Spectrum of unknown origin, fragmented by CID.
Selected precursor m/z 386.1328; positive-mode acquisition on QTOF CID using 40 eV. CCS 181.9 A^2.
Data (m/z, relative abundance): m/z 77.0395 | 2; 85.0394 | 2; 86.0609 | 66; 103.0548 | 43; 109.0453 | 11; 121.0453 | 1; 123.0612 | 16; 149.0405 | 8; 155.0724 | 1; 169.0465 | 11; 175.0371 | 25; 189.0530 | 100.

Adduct [M+H]+ -> M = 386.1328 - 1.0073 = 385.1255 Da
Of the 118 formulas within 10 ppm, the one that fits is C17H18F3N3O4 (+1.5 ppm, RDBE 9).
Top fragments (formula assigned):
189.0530 C9H8F3O+, loss of C8H11N3O3
175.0371 C8H6F3O+, loss of C9H13N3O3
103.0548 C8H7+, loss of C9H12F3N3O4
86.0609 C4H8NO+, loss of C13H11F3N2O3
Substructure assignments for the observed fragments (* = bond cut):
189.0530 *CCc1ccccc1OC(F)(F)F
175.0371 *Cc1ccccc1OC(F)(F)F
103.0548 *CCc1ccccc1*
86.0609 *C1COCCN1*
Everything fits Cc1noc(C2COCCN2C(=O)CCc2ccccc2OC(F)(F)F)n1, a C17H18F3N3O4 molecule.
